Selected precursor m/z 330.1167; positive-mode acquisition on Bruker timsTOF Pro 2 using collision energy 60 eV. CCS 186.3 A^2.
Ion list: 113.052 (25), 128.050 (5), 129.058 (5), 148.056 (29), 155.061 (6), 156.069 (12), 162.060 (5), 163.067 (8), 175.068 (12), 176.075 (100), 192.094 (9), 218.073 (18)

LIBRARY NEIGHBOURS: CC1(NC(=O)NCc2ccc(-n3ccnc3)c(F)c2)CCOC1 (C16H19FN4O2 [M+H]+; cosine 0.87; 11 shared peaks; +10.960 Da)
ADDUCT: [M+H]+
CANDIDATE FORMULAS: C13H22F3NOS2 (-0.2 ppm), C15H20FNO4S (-0.9 ppm), C16H13F2N5O (+1.8 ppm), C15H17F2NO5 (+5.9 ppm), C12H24ClNO5S (+9.3 ppm); 56 CHNOPSFCl formulas within 10 ppm
FORMULA: C16H13F2N5O
FRAGMENTS: 218.073 C11H9FN3O+; 163.067 C9H8FN2+
GROUPS: urea; benzene ring; pyridine; imidazole; aryl fluoride
SMILES: N(C(=O)NCc1ccc(-n2ccnc2)c(F)c1)c1ccncc1F
